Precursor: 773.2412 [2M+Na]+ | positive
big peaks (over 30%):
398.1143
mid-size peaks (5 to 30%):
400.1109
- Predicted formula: C18H21N3O4S
- Precursor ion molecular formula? C36H42N6NaO8S2+
- Identify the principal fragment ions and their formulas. 398.1143 C18H21N3NaO4S+
- Instrument: Bruker timsTOF Pro 2
- Energy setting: 20 eV
- CCS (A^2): 276.8
